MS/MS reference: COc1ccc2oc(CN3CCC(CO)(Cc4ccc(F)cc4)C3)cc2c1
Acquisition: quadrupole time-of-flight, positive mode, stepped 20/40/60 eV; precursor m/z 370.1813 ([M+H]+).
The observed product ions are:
118.042 15
146.037 9
161.060 100
370.182 11
CCS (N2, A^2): 190.1
